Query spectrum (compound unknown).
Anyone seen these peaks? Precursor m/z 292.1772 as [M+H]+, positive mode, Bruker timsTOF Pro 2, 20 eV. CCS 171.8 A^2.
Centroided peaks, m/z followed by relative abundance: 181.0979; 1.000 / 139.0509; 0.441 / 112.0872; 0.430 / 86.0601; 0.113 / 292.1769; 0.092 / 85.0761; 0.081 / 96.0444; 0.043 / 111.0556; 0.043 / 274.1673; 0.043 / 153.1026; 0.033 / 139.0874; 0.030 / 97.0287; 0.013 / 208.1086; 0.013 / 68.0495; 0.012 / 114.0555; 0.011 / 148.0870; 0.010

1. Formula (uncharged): C14H21N5O2
2. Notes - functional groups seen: amide, pyrazole
3. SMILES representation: CCCc1noc(CCCC(=O)Nc2cc(CC)n[nH]2)n1
